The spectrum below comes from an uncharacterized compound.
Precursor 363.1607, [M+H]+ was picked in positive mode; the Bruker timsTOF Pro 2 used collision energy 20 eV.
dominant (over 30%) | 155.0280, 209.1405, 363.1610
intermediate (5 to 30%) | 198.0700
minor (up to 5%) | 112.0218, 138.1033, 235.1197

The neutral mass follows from [M+H]+ as 363.1607 - 1.0073 = 362.1534 Da.
formula_candidates=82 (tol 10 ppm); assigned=C16H22N6O2S; error=+2.6 ppm; rdbe=9
What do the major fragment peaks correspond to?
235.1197 C11H15N4O2+, loss of C5H8N2S
209.1405 C10H17N4O+, loss of C6H6N2OS
198.0700 C8H12N3OS+, loss of C8H11N3O
155.0280 C6H7N2OS+, loss of C10H16N4O
Substructures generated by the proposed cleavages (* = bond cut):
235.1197 *C(=O)N1CCOC(c2ccnc(N(C)C)n2)C1
209.1405 *N1CCOC(c2ccnc(N(C)C)n2)C1
155.0280 *C(=O)NCCc1cscn1
Result: 2-[2-(dimethylamino)pyrimidin-4-yl]-N-[2-(1,3-thiazol-4-yl)ethyl]morpholine-4-carboxamide | C16H22N6O2S | CN(C)c1nccc(C2CN(C(=O)NCCc3cscn3)CCO2)n1
Stereo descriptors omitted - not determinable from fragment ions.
